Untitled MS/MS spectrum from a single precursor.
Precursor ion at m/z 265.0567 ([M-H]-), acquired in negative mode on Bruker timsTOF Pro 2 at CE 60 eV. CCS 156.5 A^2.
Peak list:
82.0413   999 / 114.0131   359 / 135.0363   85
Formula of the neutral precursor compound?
C11H11FN4OS
Resolved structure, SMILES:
Cn1cnnc1SCC(=O)Nc1ccc(F)cc1
